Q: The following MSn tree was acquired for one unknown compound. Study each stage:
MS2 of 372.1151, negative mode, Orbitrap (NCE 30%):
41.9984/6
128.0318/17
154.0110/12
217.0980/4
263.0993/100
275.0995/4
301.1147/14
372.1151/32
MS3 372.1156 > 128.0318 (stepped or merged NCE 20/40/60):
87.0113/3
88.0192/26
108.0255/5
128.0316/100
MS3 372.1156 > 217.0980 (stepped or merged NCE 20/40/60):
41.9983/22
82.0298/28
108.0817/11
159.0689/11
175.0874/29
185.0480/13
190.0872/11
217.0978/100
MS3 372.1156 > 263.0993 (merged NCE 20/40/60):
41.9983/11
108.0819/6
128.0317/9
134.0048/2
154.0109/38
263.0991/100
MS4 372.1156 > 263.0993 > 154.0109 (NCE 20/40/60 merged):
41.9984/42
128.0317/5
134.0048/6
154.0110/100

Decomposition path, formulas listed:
C19H16F2N3O3- -(C13H12N2O3)-> C6H4F2N-
C19H16F2N3O3- -(C7H3F2NO)-> C12H13N2O2-
Give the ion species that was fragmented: [M-H]-. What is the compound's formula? C19H17F2N3O3. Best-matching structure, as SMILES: C(#C)CNC(=O)C(=O)c1c(C)c(C(=O)Nc2ccc(F)c(F)c2)n(C)c1C. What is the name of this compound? GLP-26.
